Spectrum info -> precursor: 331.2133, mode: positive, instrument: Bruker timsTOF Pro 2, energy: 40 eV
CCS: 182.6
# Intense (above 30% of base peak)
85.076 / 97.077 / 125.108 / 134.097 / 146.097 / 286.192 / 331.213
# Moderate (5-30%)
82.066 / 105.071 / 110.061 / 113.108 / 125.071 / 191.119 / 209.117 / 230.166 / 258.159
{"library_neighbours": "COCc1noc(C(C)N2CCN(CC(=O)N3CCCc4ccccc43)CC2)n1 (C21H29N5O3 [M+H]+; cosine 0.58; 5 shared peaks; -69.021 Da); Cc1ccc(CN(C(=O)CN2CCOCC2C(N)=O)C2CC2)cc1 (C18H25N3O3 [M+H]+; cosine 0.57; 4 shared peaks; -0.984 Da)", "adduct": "[M+H]+", "formula": "C18H26N4O2", "precursor_ion": "C18H27N4O2+", "fragments": "286.192 C17H24N3O+, 146.097 C10H12N+, 125.108 C7H13N2+, 97.077 C5H9N2+, 85.076 C4H9N2+", "smiles": "CC(c1ccccc1)C(NC(=O)C1CN2CCCN1CC2)C(N)=O"}
